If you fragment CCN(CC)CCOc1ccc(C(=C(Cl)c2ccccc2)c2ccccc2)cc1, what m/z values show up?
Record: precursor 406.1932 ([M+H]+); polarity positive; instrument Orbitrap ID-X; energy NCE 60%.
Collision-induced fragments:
[326.093,25]
[254.109,23] (C20H14+)
[253.102,28] (C20H13+)
[241.102,35] (C19H13+)
[178.078,56] (C14H10+)
[100.112,999] (C6H14N+)
[86.096,52] (C5H12N+)
[72.081,741] (C4H10N+)
[58.065,874] (C3H8N+)
[44.049,520] (C2H6N+)
